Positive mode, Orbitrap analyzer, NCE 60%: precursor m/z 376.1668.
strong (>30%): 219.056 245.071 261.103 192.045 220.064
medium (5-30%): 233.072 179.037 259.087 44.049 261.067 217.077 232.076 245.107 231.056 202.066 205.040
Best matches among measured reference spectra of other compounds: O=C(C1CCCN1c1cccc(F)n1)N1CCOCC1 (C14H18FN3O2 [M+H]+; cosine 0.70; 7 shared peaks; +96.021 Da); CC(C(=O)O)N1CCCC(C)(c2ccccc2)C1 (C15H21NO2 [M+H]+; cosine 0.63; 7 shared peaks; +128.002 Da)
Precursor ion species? [M+H]+
Candidate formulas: C19H22FN3O4 (+0.2 ppm), C19H28ClF2NS (-1.0 ppm), C12H22FN9O2S (-1.6 ppm), C15H26F4NO3P (+2.3 ppm), C16H29ClF3NOS (-4.1 ppm); 43 CHNOPSFCl formulas within 5 ppm
Which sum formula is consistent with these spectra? C19H22FN3O4
What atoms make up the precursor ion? C19H23FN3O4+
Identify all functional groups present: carboxylic acid; methoxy; secondary amine; aniline nitrogen; benzene ring; pyridine; piperazine
So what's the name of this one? Gatifloxacin
Proposed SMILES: COc1c(N2CCNC(C)C2)c(F)cc2c(=O)c(C(=O)O)cn(C3CC3)c12
